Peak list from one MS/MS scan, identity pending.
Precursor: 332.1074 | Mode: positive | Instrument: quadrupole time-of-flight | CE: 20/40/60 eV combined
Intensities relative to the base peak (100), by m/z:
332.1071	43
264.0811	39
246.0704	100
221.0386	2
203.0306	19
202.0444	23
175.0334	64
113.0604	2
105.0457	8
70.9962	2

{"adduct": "[M+H]+", "formula": "C16H17N3O3S", "smiles": "O=C(Cc1csc(-c2ccccn2)n1)NCCOC(=O)C1CC1", "name": "2-{2-[2-(pyridin-2-yl)-1,3-thiazol-4-yl]acetamido}ethyl cyclopropanecarboxylate"}
